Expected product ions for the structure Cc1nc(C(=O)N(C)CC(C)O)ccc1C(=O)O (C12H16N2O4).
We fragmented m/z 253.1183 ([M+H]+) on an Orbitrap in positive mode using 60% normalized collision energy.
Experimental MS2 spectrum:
ABUNDANT, >30%: [72.0806 [C4H10N+], 108.0443 [C6H6NO+], 136.0393 [C7H6NO2+], 154.0500, 93.0333, 80.0493 [C5H6N+], 57.0571 [C3H7N+], 118.0287 [C7H4NO+]]
LESS ABUNDANT, 5-30%: [90.0337 [C6H4N+], 94.0286 [C5H4NO+], 65.0384, 63.0227, 44.0494 [C2H6N+], 56.0493 [C3H6N+], 43.0177 [C2H3O+], 53.0384 [C4H5+]]
